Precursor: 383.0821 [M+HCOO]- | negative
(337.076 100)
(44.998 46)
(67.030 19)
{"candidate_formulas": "C17H14N4O2S (+0.4 ppm), C25H10N2 (-1.5 ppm), C8H14F4N4O6 (-3.1 ppm); 48 CHNOPSFCl formulas within 5 ppm", "formula": "C17H14N4O2S", "fragments": "337.076 C17H13N4O2S-, 67.030 C3H3N2-", "rdbe": "13", "smiles": "O=C(NCC(c1ccco1)n1cccn1)c1ccc2ncsc2c1", "instrument": "Orbitrap ID-X", "collision_energy": "NCE 20"}
